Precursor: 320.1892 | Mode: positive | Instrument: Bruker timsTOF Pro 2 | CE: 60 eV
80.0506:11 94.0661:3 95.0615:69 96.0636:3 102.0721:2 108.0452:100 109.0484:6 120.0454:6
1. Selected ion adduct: [M+H]+
2. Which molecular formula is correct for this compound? C16H22FN5O
3. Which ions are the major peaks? 120.0454 C7H6NO+, 108.0452 C6H6NO+
4. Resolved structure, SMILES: Cc1[nH]ccc1C(=O)NCC1CC(F)CN1Cc1ccnn1C
